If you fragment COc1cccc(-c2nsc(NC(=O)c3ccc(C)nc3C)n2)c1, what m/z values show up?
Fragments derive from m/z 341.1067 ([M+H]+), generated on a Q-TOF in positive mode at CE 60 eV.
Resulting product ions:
77.040	17	C6H5+
78.035	3
79.055	17	C6H7+
91.043	5	C6H5N+
104.051	2	C7H6N+
106.066	100	C7H8N+
107.074	32	C7H9N+
131.061	6	C8H7N2+
132.069	7	C8H8N2+
133.053	7
133.077	20	C8H9N2+
134.061	41	C8H8NO+
146.072	2
147.080	10
148.064	6	C8H8N2O+
158.048	6
159.056	3
166.033	4
175.075	4
176.082	4
CCS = 187.2
